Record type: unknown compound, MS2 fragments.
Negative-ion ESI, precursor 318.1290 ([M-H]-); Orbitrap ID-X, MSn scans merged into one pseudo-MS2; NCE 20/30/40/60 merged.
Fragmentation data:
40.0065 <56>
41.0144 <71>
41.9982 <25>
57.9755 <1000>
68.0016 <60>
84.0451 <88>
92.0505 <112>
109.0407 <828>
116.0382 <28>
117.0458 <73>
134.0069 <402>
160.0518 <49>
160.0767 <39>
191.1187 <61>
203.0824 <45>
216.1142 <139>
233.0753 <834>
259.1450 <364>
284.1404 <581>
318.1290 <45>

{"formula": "C16H21N3O2S", "smiles": "CC(C)(C)NC(=O)c1ccc(NC(=S)NC(=O)C2CC2)cc1"}
